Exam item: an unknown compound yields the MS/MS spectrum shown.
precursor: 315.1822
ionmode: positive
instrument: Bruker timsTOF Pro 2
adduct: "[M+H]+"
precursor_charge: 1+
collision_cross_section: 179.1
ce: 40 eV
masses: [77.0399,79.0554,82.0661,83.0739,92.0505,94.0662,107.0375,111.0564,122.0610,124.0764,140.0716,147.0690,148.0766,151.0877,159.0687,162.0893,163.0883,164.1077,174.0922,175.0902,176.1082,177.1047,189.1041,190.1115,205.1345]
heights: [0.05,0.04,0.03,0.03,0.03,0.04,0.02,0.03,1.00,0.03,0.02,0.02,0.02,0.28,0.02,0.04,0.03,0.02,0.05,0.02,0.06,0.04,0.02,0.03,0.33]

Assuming [M+H]+, subtracting the adduct gives 315.1822 - 1.0073 = 314.1749 Da for the neutral.
Elemental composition C17H22N4O2 (+2.1 ppm, RDBE 9), picked from 28 formulas within 10 ppm.
Main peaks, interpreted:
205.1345 C12H17N2O+, loss of C5H6N2O
176.1082 C11H14NO+, loss of C6H9N3O
174.0922 C11H12NO+, loss of C6H11N3O
151.0877 C8H11N2O+, loss of C9H12N2O
122.0610 C7H8NO+, loss of C10H15N3O
The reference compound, COc1cccc(CN2CCC(Oc3ncc(C)cn3)CC2)n1, has the formula C17H22N4O2.
